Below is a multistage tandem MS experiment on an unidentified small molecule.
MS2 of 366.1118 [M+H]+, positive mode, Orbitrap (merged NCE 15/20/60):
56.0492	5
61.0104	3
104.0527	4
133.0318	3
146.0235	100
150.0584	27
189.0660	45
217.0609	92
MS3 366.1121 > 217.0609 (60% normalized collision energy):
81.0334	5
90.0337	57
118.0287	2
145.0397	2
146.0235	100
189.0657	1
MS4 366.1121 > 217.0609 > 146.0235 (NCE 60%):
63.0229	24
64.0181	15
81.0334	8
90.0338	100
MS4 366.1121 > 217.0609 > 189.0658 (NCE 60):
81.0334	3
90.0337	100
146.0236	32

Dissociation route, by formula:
C16H20N3O5S+ -(C5H11NO2S)-> C11H9N2O3+ -(C3H5NO)-> C8H4NO2+
C16H20N3O5S+ -(C5H11NO2S)-> C11H9N2O3+ -(CO)-> C10H9N2O2+
Write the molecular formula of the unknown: C16H19N3O5S. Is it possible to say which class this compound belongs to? Organic acids and derivatives / Carboxylic acids and derivatives. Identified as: EiM07-17664. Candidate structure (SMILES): S(C)CCC(NC(=O)C(C)n1c(=O)[nH]c2ccccc2c1=O)C(=O)O.
